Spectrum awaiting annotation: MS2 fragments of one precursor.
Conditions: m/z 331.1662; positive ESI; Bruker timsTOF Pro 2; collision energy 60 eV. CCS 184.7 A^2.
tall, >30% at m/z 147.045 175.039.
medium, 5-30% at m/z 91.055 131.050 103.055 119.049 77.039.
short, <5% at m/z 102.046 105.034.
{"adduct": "[M+H]+", "formula": "C18H22N2O4", "groups": "amide; benzene ring; pyrrolidine", "smiles": "CCCOc1ccc2c(c1)OCC(C(=O)N1CCC(C(N)=O)C1)=C2"}
